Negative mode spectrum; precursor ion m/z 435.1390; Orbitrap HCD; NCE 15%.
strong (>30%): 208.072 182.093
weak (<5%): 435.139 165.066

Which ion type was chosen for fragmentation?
[M-H]-
What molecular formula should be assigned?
C19H19F3N6O3
Assign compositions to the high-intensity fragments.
208.072 C9H10N3O3-, 182.093 C8H12N3O2-, 165.066 C8H9N2O2-
Which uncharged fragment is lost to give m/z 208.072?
C10H8F3N3
Identify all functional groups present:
imide, urea, benzene ring, pyrazole, trifluoromethyl
Compound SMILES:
O=C(NCC1CCCC12NC(=O)NC2=O)Nc1ccn(-c2cccc(C(F)(F)F)c2)n1
